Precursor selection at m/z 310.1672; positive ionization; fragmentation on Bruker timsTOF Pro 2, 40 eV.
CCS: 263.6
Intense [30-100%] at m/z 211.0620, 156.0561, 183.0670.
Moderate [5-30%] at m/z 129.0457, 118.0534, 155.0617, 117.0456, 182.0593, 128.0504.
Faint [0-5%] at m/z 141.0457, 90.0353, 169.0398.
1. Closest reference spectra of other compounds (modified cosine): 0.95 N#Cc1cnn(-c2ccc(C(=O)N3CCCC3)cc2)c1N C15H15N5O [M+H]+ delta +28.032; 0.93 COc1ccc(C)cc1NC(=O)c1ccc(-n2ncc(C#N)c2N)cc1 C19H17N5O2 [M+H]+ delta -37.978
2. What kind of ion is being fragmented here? [M+H]+
3. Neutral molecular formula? C17H19N5O
4. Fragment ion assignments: 211.0620 C11H7N4O+; 183.0670 C10H7N4+; 156.0561 C9H6N3+; 141.0457 C9H5N2+; 128.0504 C9H6N+
5. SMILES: C=C(C)CN(CC)C(=O)c1ccc(-n2ncc(C#N)c2N)cc1
6. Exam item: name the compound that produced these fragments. 4-(5-amino-4-cyano-1H-pyrazol-1-yl)-N-ethyl-N-(2-methylprop-2-en-1-yl)benzamide
